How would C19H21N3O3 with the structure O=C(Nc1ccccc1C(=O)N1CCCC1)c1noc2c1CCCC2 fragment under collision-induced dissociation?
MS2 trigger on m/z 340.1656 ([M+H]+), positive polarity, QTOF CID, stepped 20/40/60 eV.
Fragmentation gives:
ABUNDANT (over 30%):
72.0808 [C4H10N+] 269.0928 [C15H13N2O3+]
LESS ABUNDANT (5 to 30%):
90.0339 [C6H4N+] 120.0448 [C7H6NO+] 146.0243 [C8H4NO2+] 148.0397 [C8H6NO2+] 197.0721 [C12H9N2O+] 223.0871 [C14H11N2O+]
LOW ABUNDANCE (up to 5%):
77.0387 [C6H5+] 92.0495 [C6H6N+] 94.0653 [C6H8N+] 122.0602 [C7H8NO+] 130.0292 [C8H4NO+] 168.0800 185.0714 [C11H9N2O+] 196.0760 198.0816 213.1031 [C13H13N2O+] 241.0971 [C14H13N2O2+]
Collision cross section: 183.3
